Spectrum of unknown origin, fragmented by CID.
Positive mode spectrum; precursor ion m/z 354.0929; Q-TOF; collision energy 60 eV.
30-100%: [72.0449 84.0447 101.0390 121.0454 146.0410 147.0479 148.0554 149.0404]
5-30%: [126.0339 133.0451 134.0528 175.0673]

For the [M+H]+ case the neutral comes to 354.0929 - 1.0073 = 353.0856 Da.
formula_candidates=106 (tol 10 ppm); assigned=C15H16FN3O4S; error=+3.0 ppm; rdbe=9
Main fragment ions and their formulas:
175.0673 C10H8FN2+, loss of C5H9NO4S
121.0454 C8H6F+, loss of C7H11N3O4S
101.0390 C8H5+, loss of C7H12FN3O4S
84.0447 C4H6NO+, loss of C11H11FN2O3S
72.0449 C3H6NO+, loss of C12H11FN2O3S
Give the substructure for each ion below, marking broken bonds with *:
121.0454 *C=Cc1ccc(F)cc1
101.0390 *C=Cc1ccc(*)cc1
84.0447 *C1CN(*)CCO1
ID: CS(=O)(=O)N1CCOC(c2nnc(C=Cc3ccc(F)cc3)o2)C1  FORMULA: C15H16FN3O4S
